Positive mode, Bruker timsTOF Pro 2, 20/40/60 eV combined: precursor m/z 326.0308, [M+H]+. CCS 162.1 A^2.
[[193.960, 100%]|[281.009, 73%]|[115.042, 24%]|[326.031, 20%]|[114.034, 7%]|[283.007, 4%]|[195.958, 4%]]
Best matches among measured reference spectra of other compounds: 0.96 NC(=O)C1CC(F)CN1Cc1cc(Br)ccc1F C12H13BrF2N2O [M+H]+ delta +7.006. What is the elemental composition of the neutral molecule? C13H13BrFN3O. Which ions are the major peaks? 281.009 C12H11BrFN2+, 193.960 C8H5BrN+, 115.042 C8H5N+. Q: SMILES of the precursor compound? N#Cc1ccc(Br)c(CN2CC(F)CC2C(N)=O)c1. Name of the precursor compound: (2S,4R)-1-[(2-bromo-5-cyanophenyl)methyl]-4-fluoropyrrolidine-2-carboxamide.
